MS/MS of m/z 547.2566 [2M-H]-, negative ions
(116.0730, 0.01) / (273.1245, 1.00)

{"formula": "C15H18N2O3", "class": "Carboxylic acids and derivatives", "groups": "carboxylic acid, amide, benzene ring, indole", "smiles": "CC(C)C(NC(=O)Cc1c[nH]c2ccccc12)C(=O)O", "name": "2-[2-(1H-indol-3-yl)acetamido]-3-methylbutanoic acid", "reported_from": "Solanum lycopersicum", "instrument": "Bruker timsTOF Pro 2", "collision_energy": "20 eV", "ccs": "229.3"}
